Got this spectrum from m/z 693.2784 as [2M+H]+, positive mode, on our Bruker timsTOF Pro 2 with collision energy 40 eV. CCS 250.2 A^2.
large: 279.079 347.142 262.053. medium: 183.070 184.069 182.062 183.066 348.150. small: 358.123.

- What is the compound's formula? C18H22N2O3S
- Annotate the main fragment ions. 262.053 C13H12NO3S+
- 2D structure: CC(NCc1cccnc1Oc1cccc(S(C)(=O)=O)c1)C1CC1
- Substance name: (1-cyclopropylethyl)({[2-(3-methanesulfonylphenoxy)pyridin-3-yl]methyl})amine
